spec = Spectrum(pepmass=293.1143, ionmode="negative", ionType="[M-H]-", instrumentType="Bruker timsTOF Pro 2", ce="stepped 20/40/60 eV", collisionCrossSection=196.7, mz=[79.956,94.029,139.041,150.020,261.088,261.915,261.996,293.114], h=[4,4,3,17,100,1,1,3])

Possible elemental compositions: C14H18N2O5 (0.0 ppm), C17H23ClS (+2.3 ppm), C17H17F3O (-5.3 ppm), C12H17F3N2O3 (+8.3 ppm); 32 CHNOPSFCl formulas within 10 ppm. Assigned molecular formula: C14H18N2O5. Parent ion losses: CH4O (methanol) to 261.088. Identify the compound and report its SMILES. COC(=O)Cc1occc1C(=O)NC1CCC(=O)N(C)C1.
